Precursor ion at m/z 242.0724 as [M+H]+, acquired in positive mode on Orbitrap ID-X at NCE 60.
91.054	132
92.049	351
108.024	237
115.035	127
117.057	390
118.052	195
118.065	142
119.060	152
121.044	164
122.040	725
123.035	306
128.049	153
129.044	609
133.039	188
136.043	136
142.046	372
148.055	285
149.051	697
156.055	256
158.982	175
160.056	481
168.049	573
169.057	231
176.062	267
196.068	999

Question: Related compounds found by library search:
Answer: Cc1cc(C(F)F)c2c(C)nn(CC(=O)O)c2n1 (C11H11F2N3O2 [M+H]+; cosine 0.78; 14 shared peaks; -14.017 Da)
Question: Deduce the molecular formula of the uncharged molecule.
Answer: C10H9F2N3O2
